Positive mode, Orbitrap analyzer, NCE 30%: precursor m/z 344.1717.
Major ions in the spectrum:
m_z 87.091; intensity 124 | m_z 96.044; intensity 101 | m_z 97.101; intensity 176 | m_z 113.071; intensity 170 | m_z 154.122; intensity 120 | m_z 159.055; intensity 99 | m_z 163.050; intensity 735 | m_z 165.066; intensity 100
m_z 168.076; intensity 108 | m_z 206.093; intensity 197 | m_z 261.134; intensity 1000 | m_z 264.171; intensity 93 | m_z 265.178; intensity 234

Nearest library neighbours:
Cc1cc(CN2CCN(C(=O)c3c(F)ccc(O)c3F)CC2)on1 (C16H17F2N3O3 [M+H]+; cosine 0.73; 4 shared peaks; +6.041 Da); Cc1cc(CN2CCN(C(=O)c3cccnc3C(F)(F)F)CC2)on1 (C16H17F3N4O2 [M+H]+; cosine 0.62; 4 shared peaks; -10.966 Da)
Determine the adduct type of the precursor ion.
[M+H]+
Formulas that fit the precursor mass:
C17H21N5O3 (0.0 ppm), C12H30ClN5S2 (+3.8 ppm), C14H27F2NO4S (+4.5 ppm); 21 CHNOPSFCl formulas within 5 ppm
Formula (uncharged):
C17H21N5O3
Elemental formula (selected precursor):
C17H22N5O3+
Give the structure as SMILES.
CNC(=O)c1ccc(C(=O)N2CCN(Cc3cc(C)no3)CC2)cn1
